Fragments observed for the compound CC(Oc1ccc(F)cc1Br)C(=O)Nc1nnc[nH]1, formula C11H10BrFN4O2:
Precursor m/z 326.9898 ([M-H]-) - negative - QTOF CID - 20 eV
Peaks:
ABUNDANT (over 30%) | 137.047 [C5H5N4O-], 188.936 [C6H3BrFO-], 254.970, 326.990 [C11H9BrFN4O2-]
LESS ABUNDANT (5 to 30%) | 78.920 [Br-], 83.037 [C2H3N4-], 242.946 [C9H5BrFO2-], 247.064 [C11H8FN4O2-]
LOW ABUNDANCE (up to 5%) | 138.031 [C5H4N3O2-]
Ion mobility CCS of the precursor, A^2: 162.5
